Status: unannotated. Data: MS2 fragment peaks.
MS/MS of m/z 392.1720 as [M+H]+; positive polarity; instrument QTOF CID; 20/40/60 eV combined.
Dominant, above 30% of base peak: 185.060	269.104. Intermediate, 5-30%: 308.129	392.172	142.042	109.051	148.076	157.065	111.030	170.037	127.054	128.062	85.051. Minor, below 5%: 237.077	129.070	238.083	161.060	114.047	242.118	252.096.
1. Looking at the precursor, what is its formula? C21H22N5O3+
2. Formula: C21H21N5O3
3. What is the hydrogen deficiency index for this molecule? 14
4. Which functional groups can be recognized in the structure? amide, methoxy, aniline nitrogen, benzene ring
5. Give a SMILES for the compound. COc1cccc(C2C(C(=O)Nc3ccccc3OC)=C(C)Nc3ncnn32)c1
